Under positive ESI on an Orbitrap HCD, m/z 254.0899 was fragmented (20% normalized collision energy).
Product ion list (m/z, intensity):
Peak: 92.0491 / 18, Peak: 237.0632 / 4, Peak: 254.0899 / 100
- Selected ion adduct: [M+H]+
- Neutral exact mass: 253.0827
- Formulas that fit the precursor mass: C12H10F3N3 (-0.2 ppm), C8H16ClN3O4 (-1.2 ppm), C7H16FN5S2 (-1.9 ppm), C9H11F4N3O (-4.7 ppm); 8 CHNOPSFCl formulas within 5 ppm
- Which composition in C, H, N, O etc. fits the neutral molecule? C12H10F3N3
- Which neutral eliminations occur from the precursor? H3N (ammonia) to 237.0632
- Which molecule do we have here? N-[(pyridin-3-yl)methyl]-4-(trifluoromethyl)pyridin-2-amine
- SMILES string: FC(F)(F)c1ccnc(NCc2cccnc2)c1
